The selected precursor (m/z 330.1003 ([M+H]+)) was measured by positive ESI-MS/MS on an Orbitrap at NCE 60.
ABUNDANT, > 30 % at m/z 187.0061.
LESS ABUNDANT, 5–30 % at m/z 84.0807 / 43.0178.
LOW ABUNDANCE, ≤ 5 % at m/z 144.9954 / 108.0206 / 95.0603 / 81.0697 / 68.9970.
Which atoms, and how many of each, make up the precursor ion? C14H20NO6S+
The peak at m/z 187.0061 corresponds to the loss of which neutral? C7H13NO2
Predicted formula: C14H19NO6S
What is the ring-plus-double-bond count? 6
Substructures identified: carboxylic acid; amide; piperidine; furan
Structure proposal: Cc1oc(C(=O)N2CCCCC2CC(=O)O)cc1S(C)(=O)=O
